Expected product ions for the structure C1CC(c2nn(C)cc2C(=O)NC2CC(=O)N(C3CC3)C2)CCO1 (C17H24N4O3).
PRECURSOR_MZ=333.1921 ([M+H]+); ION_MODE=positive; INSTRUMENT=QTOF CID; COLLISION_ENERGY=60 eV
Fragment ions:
96.0820	100
124.0768	49
106.0658	28
123.0563	25
132.0691	24
147.0925	22
121.0766	20
95.0612	20
77.0402	19
94.0661	15
80.0506	15
79.0555	14
131.0610	11
149.0717	11
68.0514	9
120.0814	7
